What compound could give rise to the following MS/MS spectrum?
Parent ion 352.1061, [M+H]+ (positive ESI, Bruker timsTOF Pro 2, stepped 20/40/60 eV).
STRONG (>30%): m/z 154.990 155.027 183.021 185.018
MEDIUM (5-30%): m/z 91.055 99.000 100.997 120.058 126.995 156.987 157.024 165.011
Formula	C16H18ClN3O4
Smiles	CCOc1cc(Cl)ccc1C(=O)N1CC(O)CC1c1nc(C)no1
Name	(3R,5R)-1-(4-chloro-2-ethoxybenzoyl)-5-(3-methyl-1,2,4-oxadiazol-5-yl)pyrrolidin-3-ol
